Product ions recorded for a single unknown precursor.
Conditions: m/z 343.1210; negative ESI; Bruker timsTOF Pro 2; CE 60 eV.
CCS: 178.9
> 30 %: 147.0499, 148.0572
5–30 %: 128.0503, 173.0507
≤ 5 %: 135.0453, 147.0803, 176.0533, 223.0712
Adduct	[M-H]-
Formula	C17H17FN4O3
Smiles	Cc1nnc(C2CN(C(=O)c3cc4c(C)cc(F)cc4[nH]3)CCO2)o1
